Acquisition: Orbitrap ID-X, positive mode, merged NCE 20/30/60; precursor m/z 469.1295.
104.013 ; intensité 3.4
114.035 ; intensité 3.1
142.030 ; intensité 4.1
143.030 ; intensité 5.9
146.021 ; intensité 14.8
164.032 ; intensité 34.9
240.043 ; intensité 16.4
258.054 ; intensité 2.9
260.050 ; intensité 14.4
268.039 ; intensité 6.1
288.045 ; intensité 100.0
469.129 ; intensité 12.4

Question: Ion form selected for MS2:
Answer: [M+H]+
Question: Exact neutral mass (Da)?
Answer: 468.1221
Question: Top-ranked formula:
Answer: C21H17F5N4O3
Question: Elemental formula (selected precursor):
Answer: C21H18F5N4O3+
Question: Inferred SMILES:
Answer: CN1CCCn2c1cc(OCc1cc(F)c(Oc3ccc(C(F)(F)F)nc3)c(F)c1)nc2=O
Question: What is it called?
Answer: Lp-PLA2-IN-1
